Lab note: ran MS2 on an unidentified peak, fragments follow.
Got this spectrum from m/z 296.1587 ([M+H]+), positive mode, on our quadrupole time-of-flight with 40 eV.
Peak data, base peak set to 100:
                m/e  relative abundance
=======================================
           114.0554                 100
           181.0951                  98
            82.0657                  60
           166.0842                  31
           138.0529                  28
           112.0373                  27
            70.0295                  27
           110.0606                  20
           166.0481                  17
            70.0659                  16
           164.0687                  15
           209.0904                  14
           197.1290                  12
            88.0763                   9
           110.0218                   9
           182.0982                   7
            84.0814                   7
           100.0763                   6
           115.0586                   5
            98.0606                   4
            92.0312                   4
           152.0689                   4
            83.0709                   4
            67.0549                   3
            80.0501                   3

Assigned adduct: [M+H]+. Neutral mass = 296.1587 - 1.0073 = 295.1514 Da.
Of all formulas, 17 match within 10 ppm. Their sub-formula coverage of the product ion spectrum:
C12H20F3N3O2 +2.2 ppm, 98%
C8H22N7O3P -2.5 ppm, 79%
C10H17N9O2 +3.1 ppm, 98%
C10H25N5OS2 +4.6 ppm, 88%
C14H21N3O4 -6.0 ppm, 90%
Product-ion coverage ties C12H20F3N3O2 with C10H17N9O2; formula assigned as C12H20F3N3O2 (+2.2 ppm, RDBE 3).
Fragment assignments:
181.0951 C7H12F3N2+, loss of C5H9NO2
166.0842 C7H11F3N+, loss of C5H10N2O2
138.0529 C5H7F3N+, loss of C7H14N2O2
114.0554 C5H8NO2+, loss of C7H13F3N2
82.0657 C5H8N+, loss of C7H13F3N2O2
Fragmentation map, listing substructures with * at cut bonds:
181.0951 *N1CCCC(NCC(F)(F)F)C1
166.0842 *CCCC(C*)NCC(F)(F)F
114.0554 *C(=O)N1CCOCC1
82.0657 *C1CCCN(*)C1
With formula C12H20F3N3O2, the structure that explains the spectrum is O=C(N1CCOCC1)N1CCCC(NCC(F)(F)F)C1.
